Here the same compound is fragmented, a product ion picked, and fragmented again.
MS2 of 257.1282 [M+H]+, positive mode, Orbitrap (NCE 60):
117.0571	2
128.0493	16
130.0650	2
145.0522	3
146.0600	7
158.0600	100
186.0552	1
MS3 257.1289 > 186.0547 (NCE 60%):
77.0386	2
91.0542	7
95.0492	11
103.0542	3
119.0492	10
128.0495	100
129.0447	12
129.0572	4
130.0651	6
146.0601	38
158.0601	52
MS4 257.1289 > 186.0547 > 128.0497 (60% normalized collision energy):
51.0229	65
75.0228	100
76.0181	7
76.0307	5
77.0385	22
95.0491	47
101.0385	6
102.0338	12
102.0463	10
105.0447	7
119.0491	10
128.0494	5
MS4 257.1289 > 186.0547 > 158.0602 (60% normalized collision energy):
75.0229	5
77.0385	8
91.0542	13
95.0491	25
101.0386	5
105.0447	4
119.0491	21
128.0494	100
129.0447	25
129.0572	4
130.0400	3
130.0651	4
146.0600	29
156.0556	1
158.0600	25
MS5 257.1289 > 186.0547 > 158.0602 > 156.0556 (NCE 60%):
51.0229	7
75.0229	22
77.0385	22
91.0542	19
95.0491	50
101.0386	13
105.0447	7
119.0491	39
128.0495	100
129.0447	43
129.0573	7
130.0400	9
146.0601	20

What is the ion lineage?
C15H17N2O2+ -(C4H9N)-> C11H8NO2+ -(C2H2O2)-> C9H6N+
C15H17N2O2+ -(C4H9N)-> C11H8NO2+ -(CO)-> C10H8NO+
1. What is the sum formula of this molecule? C15H16N2O2
2. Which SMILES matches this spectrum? CC1CN(C(=O)COc2cccc3cccnc23)C1
